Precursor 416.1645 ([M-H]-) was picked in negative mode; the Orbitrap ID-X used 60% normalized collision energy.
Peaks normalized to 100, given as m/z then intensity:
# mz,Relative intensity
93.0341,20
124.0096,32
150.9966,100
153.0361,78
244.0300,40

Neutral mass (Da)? 417.1722. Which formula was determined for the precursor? C21H26N3O4S-. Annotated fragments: 244.0300 C12H8N2O2S-, 153.0361 C6H7N3S-, 150.9966 C6H3N2OS-, 124.0096 C5H4N2S-, 93.0341 C6H5O-. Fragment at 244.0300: C12H8N2O2S-. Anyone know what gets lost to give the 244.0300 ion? C9H18NO2. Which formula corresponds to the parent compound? C21H27N3O4S. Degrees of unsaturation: 10. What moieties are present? amide; carbamate; benzene ring; thiazole. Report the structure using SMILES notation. CC(C)Oc1ccc(C(=O)Nc2nc3c(s2)CN(C(=O)OC(C)(C)C)CC3)cc1. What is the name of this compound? autogramin-2.
